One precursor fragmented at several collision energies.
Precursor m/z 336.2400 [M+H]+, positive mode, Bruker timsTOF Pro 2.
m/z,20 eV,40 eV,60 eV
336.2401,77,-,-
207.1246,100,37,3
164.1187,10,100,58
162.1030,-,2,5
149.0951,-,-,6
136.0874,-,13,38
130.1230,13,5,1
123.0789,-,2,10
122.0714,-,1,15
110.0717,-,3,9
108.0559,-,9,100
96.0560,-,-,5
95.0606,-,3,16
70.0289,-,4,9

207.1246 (C10H15N4O+) is most intense at low collision energy but is overtaken by 108.0559 (C5H6N3+) at high collision energy.
What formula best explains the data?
C17H29N5O2
Resolved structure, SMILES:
n1(C)cc(N2CCCC(NC(=O)N3CCOC(C)(CC)C3)C2)cn1
